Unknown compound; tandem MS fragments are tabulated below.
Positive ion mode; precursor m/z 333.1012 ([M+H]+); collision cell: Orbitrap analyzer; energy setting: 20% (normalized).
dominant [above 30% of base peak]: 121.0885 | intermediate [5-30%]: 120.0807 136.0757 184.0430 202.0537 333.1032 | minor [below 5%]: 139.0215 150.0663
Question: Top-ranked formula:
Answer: C15H16N4O3S
Question: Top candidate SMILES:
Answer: Cc1ccc(NS(=O)(=O)c2cc3c(=O)n(C)ncn3c2)cc1C
Question: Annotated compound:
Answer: N-(3,4-DIMETHYLPHENYL)-2-METHYL-1-OXO-1H,2H-PYRROLO[1,2-D][1,2,4]TRIAZINE-7-SULFONAMIDE
